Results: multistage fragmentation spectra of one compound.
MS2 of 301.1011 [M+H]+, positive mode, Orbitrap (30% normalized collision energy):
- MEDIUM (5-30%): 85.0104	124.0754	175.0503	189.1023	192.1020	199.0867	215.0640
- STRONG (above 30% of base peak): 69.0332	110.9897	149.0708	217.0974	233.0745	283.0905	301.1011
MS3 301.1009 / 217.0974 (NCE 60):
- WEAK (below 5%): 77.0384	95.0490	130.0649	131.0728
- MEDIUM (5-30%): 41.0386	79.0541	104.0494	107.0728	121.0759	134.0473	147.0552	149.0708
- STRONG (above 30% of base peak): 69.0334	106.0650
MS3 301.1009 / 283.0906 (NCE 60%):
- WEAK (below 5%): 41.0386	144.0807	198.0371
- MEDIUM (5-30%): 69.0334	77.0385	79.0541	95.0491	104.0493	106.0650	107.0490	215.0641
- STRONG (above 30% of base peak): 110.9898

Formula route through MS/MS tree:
C16H17N2O2S+, minus C4H4S gives C12H13N2O2+
C16H17N2O2S+, minus H2O gives C16H15N2OS+
Question: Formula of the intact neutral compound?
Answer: C16H16N2O2S
Question: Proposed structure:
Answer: Cc1c(NC(=O)c2cccs2)cccc1NC(=O)C1CC1
